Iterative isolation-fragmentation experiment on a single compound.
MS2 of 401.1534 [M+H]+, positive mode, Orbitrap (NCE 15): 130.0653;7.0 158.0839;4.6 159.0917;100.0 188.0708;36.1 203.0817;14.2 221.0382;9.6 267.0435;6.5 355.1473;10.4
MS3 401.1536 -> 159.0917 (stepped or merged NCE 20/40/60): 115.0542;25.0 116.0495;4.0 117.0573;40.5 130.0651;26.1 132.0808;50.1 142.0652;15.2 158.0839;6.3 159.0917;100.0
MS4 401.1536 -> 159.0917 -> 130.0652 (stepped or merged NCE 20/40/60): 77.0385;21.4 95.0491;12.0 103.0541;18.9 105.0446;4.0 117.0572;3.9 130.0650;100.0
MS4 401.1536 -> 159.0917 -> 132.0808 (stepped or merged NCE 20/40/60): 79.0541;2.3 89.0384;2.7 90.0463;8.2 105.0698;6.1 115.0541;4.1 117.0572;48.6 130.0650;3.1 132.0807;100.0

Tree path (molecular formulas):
C21H25N2O4S+ -(C11H14O4S)-> C10H11N2+ -(CH3N)-> C9H8N+
C21H25N2O4S+ -(C11H14O4S)-> C10H11N2+ -(CHN)-> C9H10N+
- From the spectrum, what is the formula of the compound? C21H24N2O4S
- Structure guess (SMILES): Cc1cc(C)c(C)c(S(=O)(=O)NC(Cc2c[nH]c3ccccc23)C(=O)O)c1C
